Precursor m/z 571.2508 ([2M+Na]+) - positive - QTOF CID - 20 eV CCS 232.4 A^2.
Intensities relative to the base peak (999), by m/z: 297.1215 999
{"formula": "C15H18N2O3", "fragments": "297.1215 C15H18N2NaO3+"}
